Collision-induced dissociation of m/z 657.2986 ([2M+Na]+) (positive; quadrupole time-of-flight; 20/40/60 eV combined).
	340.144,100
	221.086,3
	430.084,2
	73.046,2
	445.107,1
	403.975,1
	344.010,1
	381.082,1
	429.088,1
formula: C17H20FN3O2
groups: amide; alcohol; benzene ring; pyrrolidine; pyrazole; aryl fluoride
smiles: Cc1cc(C)n(CC(=O)N2CC(O)CC2c2ccc(F)cc2)n1
